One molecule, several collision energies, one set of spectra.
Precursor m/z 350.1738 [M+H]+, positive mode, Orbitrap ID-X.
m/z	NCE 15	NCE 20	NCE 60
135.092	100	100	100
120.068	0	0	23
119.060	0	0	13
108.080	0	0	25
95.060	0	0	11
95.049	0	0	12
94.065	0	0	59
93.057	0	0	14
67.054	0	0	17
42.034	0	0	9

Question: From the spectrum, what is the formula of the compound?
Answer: C17H24ClN5O
Question: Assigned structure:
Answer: Cn1cc(CNC2CC(Cn3cc(Cl)cn3)CC2O)c(C2CC2)n1
